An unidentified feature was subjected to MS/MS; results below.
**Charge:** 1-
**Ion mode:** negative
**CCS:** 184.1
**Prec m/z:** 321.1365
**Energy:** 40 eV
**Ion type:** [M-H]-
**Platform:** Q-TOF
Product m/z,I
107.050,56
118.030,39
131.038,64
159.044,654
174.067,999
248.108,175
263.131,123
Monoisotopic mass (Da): 322.1430. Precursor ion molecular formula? C18H17N4O2-. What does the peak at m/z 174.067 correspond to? C9H8N3O-. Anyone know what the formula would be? C18H18N4O2. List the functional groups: amide, benzene ring. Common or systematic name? 2-[4-(1-methyl-1H-1,2,4-triazol-5-yl)phenoxy]-N-(3-methylphenyl)acetamide. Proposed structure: Cc1cccc(NC(=O)COc2ccc(-c3ncnn3C)cc2)c1.
